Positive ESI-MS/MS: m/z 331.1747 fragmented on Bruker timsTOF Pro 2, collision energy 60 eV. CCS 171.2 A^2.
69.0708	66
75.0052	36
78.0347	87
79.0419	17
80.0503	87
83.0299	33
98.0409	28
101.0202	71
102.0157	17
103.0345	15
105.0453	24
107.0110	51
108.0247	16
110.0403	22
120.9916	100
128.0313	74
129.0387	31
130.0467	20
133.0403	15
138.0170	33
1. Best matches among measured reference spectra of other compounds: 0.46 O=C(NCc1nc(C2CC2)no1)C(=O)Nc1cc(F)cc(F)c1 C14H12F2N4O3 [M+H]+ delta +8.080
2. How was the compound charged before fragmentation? [M+H]+
3. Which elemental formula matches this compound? C15H21F3N4O
4. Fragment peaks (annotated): 69.0708 C5H9+
5. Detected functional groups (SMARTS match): amide; trifluoromethyl
6. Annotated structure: C1(n2nnc(C(=O)NC3CCCCC3(C)C)c2C(F)(F)F)CC1
